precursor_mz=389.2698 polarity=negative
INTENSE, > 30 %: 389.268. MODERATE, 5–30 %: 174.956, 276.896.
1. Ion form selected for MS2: [M-H]-
2. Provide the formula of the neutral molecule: C24H38O4
3. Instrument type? Orbitrap ID-X
4. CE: NCE 20
